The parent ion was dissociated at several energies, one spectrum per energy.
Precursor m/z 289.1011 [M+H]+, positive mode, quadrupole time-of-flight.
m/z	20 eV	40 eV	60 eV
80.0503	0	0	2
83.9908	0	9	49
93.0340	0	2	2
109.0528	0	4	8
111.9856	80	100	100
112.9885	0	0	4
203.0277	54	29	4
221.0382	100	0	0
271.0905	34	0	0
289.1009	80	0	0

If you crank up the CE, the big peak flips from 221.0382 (C10H9N2O2S+) to 111.9856 (C4H2NOS+).
1. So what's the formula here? C15H16N2O2S
2. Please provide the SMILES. O=C(Nc1ccc(OC2CCCC2)cc1)c1cscn1
